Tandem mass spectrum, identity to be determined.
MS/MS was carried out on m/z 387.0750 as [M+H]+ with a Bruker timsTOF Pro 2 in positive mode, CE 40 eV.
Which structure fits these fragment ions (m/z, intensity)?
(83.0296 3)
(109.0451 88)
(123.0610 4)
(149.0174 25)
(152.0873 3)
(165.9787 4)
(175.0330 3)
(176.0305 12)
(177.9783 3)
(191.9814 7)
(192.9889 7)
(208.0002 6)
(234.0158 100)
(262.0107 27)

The [M+H]+ assignment implies a neutral mass of 387.0750 - 1.0073 = 386.0677 Da.
How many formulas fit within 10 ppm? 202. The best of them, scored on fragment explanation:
C15H16FN2O7P -0.5 ppm, 100%
C14H12F2N4O7 +0.8 ppm, 100%
C16H16ClFN2O6 -1.0 ppm, 100%
C18H15FN4OS2 +1.5 ppm, 100%
Fragments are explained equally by C18H15FN4OS2 and C14H12F2N4O7; identified formula C18H15FN4OS2 (+1.5 ppm, RDBE 13).
Major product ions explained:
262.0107 C11H8N3OS2+, loss of C7H8FN
234.0158 C10H8N3S2+, loss of C8H8FNO
208.0002 C8H6N3S2+, loss of C10H10FNO
109.0451 C7H6F+, loss of C11H10N4OS2; fluorobenzyl
Annotated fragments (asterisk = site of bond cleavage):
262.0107 *C(=O)C(C)Sc1nnc2sc3ccccc3n12
234.0158 *C(C)Sc1nnc2sc3ccccc3n12
208.0002 *Sc1nnc2sc3ccccc3n12
109.0451 *Cc1ccc(F)cc1
Identified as c1ccc2c(c1)sc1nnc(SC(C)C(=O)NCc3ccc(F)cc3)n12 (molecular formula C18H15FN4OS2).
